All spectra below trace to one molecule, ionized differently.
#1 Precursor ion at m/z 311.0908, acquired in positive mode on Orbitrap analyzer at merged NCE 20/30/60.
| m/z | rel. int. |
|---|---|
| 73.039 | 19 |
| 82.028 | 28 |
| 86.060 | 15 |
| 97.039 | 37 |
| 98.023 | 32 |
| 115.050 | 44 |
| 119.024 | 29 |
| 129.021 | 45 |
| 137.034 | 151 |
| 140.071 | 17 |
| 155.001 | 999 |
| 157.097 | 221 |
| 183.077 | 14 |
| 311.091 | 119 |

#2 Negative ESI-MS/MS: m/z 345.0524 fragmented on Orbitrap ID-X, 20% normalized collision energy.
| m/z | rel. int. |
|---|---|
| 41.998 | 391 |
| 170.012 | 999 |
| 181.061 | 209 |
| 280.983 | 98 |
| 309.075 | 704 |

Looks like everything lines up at 310.0835 from 311.0908 as [M+H]+, 310.0830 from 345.0524 as [M+Cl]- neutral.
- Neutral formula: C13H15ClN4O3
- Note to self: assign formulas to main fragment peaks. from the [M+Cl]- precursor, 309.075 C13H14ClN4O3-; 181.061 C8H9N2O3-; 170.012 C6H5ClN3O-; 41.998 CNO-
- Inferred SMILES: CC(C)N1C(=O)CC(NC(=O)Nc2cncc(Cl)c2)C1=O
